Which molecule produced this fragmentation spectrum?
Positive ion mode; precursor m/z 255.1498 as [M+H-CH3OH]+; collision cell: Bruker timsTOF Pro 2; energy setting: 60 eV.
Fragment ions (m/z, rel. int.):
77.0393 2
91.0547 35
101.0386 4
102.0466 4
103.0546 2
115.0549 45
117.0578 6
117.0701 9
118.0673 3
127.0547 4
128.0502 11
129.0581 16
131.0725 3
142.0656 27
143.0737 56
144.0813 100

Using [M+H-CH3OH]+, the arithmetic 255.1498 + 31.0189 gives 286.1687 Da for M.
There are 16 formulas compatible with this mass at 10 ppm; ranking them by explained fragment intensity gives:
C17H22N2O2 +2.1 ppm, 99%
C10H19FN8O +7.5 ppm, 96%
C8H24FN6O2P +1.7 ppm, 89%
C17H22N2O2 explains the most fragment signal, so it is taken as the formula (+2.1 ppm, 8 rings plus double bonds).
Fragment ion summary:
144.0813 C10H10N+, loss of C6H9NO
143.0737 C10H9N+, loss of C6H10NO
142.0656 C10H8N+, loss of C6H11NO
129.0581 C9H7N+, loss of C7H12NO
128.0502 C9H6N+, loss of C7H13NO
117.0578 C8H7N+, loss of C8H12NO
115.0549 C9H7+, loss of C7H12N2O
The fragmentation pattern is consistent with COC1(CNC(=O)Cc2c[nH]c3cc(C)ccc23)CCC1, formula C17H22N2O2.
